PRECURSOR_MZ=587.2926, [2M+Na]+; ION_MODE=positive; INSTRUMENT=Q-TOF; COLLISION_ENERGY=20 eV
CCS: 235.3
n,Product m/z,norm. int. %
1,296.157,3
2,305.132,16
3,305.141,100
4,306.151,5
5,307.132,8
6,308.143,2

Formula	C13H22N4OS
Smiles	CC(C)C1CN(C(=O)NCc2cnn(C)c2)CCS1
